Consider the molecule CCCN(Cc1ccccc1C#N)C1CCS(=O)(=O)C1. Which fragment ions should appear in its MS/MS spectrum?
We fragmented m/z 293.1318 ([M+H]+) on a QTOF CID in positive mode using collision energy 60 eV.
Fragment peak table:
116.0505 : 100; 90.0386 : 7; 89.0397 : 58
